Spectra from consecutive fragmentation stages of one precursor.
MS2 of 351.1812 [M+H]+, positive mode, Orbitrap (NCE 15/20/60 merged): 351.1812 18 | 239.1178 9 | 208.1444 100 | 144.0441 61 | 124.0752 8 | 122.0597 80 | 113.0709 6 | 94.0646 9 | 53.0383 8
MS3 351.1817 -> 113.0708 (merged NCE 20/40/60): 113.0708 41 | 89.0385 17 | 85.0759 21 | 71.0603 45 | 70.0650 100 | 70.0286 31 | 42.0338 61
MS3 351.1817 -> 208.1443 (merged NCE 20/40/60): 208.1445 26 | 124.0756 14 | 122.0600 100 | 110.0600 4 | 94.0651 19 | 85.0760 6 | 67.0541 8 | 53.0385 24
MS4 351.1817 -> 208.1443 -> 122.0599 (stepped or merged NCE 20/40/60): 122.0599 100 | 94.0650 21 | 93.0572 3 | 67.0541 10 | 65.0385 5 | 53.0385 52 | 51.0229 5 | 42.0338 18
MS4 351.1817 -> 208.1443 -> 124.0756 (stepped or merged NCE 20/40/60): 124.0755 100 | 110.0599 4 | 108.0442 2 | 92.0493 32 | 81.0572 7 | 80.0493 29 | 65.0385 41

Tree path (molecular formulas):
C20H23N4O2+ -(C15H14N2O)-> C5H9N2O+
C20H23N4O2+ -(C9H5NO)-> C11H18N3O+ -(C4H10N2)-> C7H8NO+
C20H23N4O2+ -(C9H5NO)-> C11H18N3O+ -(C4H8N2)-> C7H10NO+
formula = C20H22N4O2
name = 3-{4-[(6-METHOXYPYRIDIN-3-YL)METHYL]PIPERAZINE-1-CARBONYL}-1H-INDOLE
smiles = COc1ccc(CN2CCN(C(=O)c3c[nH]c4ccccc34)CC2)cn1
